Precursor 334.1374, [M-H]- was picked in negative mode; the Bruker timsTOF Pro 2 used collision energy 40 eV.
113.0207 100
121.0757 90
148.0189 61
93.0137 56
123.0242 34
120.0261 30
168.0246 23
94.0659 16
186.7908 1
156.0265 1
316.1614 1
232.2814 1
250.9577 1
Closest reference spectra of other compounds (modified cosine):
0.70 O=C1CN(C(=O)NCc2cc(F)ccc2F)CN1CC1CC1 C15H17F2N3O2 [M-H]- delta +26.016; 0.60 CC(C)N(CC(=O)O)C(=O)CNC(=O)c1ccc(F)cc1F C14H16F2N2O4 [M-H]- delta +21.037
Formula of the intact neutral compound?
C17H19F2N3O2
Label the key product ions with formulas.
121.0757 C7H9N2-; 113.0207 C6H3F2-; 93.0137 C6H2F-
What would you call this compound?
rac-(5R,7S)-N-[(2,5-difluorophenyl)methyl]-2,5,7-trimethyl-2H,4H,5H,7H-pyrano[3,4-c]pyrazole-3-carboxamide
SMILES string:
CC1Cc2c(nn(C)c2C(=O)NCc2cc(F)ccc2F)C(C)O1
